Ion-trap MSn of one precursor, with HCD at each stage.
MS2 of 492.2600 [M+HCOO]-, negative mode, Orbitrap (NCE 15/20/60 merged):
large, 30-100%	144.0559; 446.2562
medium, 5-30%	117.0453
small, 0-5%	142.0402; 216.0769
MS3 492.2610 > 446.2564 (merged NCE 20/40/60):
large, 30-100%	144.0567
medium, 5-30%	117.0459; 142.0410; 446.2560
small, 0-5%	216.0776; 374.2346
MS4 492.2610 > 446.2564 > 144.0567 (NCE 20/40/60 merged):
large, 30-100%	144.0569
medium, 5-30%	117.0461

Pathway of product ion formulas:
C27H34N5O4- -(CH2O2)-> C26H32N5O2- -(C18H26N2O2)-> C8H6N3-
formula: C26H33N5O2
smiles: CCOC(=O)c1nc(NCCCN2CCN(c3cc(C)ccc3C)CC2)c2ccccc2n1
